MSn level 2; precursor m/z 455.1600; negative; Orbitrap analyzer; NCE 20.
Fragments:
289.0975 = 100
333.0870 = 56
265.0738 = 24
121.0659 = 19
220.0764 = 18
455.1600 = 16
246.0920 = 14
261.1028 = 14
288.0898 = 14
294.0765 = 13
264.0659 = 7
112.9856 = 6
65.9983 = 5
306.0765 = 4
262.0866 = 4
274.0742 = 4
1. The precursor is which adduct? [M-H]-
2. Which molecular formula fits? C27H24N2O5
3. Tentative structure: Cc1noc(-c2ccc(-c3ccc(CC(=O)O)cc3)cc2)c1NC(=O)OC(C)c1ccccc1
